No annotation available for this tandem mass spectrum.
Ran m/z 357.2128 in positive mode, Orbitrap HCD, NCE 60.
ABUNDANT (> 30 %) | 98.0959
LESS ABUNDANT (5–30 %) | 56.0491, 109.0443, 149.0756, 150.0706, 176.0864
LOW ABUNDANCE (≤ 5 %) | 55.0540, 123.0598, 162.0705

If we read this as [M+H]+, the neutral should be 357.2128 - 1.0073 = 356.2055 Da.
Only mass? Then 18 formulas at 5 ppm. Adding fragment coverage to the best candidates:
C16H28N4O5 -1.3 ppm, 65%
C12H24F4N8 -1.4 ppm, 65%
C22H26F2N2 -2.5 ppm, 100%
C17H29FN4OS +2.6 ppm, 100%
C17H32N4S2 -3.7 ppm, 65%
Candidate C22H26F2N2 preferred (-2.5 ppm, RDBE 10); candidates such as C17H29FN4OS achieve the same coverage only with more heteroatom kinds.
Interpreting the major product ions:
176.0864 C11H11FN+, loss of C11H16FN
149.0756 C10H10F+, loss of C12H17FN2
109.0443 C7H6F+, loss of C15H21FN2; fluorobenzyl
98.0959 C6H12N+, loss of C16H15F2N
56.0491 C3H6N+, loss of C19H21F2N
Cleavage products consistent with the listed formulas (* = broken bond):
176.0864 *CN1CCCC(*)c2ccc(F)cc21
149.0756 *CCCC(*)c1ccc(F)cc1
109.0443 *C(*)c1ccc(F)cc1
98.0959 *CCN1CCCC1
These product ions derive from Fc1ccc(C2CCCN(CCN3CCCC3)c3cc(F)ccc32)cc1, molecular formula C22H26F2N2.
